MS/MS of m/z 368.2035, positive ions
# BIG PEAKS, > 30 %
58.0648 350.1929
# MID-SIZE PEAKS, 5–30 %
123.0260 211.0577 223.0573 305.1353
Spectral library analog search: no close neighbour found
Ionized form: [M+H]+
Which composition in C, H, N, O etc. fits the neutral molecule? C23H29NOS
For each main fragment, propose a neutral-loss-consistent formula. 350.1929 C23H28NS+; 223.0573 C15H11S+; 58.0648 C3H8N+
Fingerprint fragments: 58.0648 = dimethyliminium
Please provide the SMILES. CN(C)CC1CCCCC1C1(O)c2ccccc2CSc2ccccc21
Instrument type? Orbitrap ID-X
CE: 30% (normalized)
